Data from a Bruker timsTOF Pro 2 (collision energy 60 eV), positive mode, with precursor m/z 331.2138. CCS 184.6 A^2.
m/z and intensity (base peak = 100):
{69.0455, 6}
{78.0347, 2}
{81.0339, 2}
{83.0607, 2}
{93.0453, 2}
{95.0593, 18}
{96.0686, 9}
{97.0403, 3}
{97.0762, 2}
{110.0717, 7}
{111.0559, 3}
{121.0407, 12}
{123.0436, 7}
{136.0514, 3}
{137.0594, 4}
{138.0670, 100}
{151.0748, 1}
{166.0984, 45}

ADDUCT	[M+H]+
FORMULA	C18H26N4O2
GROUPS	urea; piperidine; furan; pyrazole
SMILES	CCn1nc(C)c(NC(=O)N2CCC(C)CC2c2ccco2)c1C
